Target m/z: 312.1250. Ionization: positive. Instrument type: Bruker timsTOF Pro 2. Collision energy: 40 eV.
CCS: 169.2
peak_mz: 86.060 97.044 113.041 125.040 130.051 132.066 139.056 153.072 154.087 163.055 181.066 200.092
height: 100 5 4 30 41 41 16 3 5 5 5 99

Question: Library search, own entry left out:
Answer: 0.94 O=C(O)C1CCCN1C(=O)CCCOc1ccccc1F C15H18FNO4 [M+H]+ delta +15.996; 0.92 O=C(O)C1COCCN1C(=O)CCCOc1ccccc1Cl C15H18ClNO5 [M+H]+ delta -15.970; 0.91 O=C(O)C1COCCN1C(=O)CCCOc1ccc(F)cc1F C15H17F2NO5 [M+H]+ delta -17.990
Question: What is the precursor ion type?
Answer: [M+H]+
Question: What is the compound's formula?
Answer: C15H18FNO5
Question: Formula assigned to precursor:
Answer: C15H19FNO5+
Question: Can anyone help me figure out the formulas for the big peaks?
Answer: 181.066 C10H10FO2+, 154.087 C8H12NO2+, 139.056 C8H8FO+, 132.066 C5H10NO3+, 130.051 C5H8NO3+, 125.040 C7H6FO+, 97.044 C6H6F+, 86.060 C4H8NO+
Question: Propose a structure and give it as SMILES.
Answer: O=C(O)C1COCCN1C(=O)CCCOc1ccccc1F
